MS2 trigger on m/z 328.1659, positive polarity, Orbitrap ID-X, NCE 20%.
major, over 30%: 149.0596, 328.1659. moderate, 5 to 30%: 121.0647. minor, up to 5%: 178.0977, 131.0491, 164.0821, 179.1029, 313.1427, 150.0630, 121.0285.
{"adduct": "[M+H]+", "neutral_mass": "327.1583", "candidate_formulas": "C10H23ClFN7O2 (+0.1 ppm), C18H21N3O3 (+1.0 ppm), C11H21N9OS (-1.1 ppm), C17H26ClNO3 (-4.6 ppm); 18 CHNOPSFCl formulas within 5 ppm", "formula": "C18H21N3O3", "smiles": "CCOc1ccccc1C(=O)N1CCN(C)c2nc(OC)ccc21"}
